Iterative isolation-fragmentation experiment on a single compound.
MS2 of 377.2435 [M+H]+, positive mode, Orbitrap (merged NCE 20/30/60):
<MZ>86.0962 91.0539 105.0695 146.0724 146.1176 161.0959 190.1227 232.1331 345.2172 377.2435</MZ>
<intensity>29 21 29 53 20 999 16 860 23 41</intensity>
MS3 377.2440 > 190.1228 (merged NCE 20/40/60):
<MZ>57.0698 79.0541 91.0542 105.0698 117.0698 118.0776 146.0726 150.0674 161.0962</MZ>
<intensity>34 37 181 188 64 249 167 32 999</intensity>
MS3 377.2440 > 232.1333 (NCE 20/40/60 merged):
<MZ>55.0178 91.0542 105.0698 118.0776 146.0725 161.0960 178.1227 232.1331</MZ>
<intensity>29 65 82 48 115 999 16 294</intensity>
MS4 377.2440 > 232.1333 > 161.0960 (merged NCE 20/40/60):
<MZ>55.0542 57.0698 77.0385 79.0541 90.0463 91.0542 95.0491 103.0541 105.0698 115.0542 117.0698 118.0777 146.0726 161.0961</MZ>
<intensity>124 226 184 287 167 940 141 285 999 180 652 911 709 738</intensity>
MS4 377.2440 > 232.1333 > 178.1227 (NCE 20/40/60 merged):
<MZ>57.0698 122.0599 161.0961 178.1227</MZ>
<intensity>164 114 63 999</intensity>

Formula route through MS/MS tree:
C21H33N2O4+ -(C9H17NO3)-> C12H16NO+
C21H33N2O4+ -(C7H15NO2)-> C14H18NO2+ -(C3H5NO)-> C11H13O+
C21H33N2O4+ -(C7H15NO2)-> C14H18NO2+ -(C3H2O)-> C11H16NO+
FORMULA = C21H32N2O4
SMILES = COC(=O)C(CC(C)C)NC(=O)CCNC(=O)c1ccc(C(C)(C)C)cc1
